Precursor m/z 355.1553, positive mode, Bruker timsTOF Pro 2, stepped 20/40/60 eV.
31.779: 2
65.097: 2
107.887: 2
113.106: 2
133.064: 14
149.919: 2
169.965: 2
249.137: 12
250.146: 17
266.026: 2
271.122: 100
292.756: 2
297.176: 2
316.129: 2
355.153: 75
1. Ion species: [M+Na]+
2. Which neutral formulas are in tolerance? C17H21FN4O2 (+3.7 ppm), C12H24N6O3S (+9.1 ppm), C11H26F2N4O3S (-9.9 ppm); 39 CHNOPSFCl formulas within 10 ppm
3. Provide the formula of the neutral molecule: C17H21FN4O2
4. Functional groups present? amide; tertiary amine; benzene ring; piperazine; aryl fluoride
5. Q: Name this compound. 4-(4-fluoro-3,5-dimethylbenzoyl)-1-methyl-2-(3-methyl-1,2,4-oxadiazol-5-yl)piperazine
6. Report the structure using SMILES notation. c1c(C(=O)N2CCN(C)C(c3nc(C)no3)C2)cc(C)c(F)c1C
